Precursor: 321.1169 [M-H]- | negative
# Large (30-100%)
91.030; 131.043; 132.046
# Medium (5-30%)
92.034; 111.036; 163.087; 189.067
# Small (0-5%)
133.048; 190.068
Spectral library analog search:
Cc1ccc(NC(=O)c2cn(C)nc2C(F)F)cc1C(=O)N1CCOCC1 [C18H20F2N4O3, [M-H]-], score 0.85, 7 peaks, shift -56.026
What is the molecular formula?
C15H16F2N4O2
What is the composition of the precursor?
C15H15F2N4O2-
MS2 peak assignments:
189.067 C10H9N2O2-, 163.087 C9H11N2O-, 132.046 C8H6NO-, 131.043 C5H5F2N2-, 111.036 C5H4FN2-, 91.030 C5H3N2-
Structure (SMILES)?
CNC(=O)c1ccc(C)c(NC(=O)c2cn(C)nc2C(F)F)c1
Best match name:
3-(difluoromethyl)-1-methyl-N-[2-methyl-5-(methylcarbamoyl)phenyl]-1H-pyrazole-4-carboxamide
Instrument:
Bruker timsTOF Pro 2
Energy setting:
40 eV
CCS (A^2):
178.9
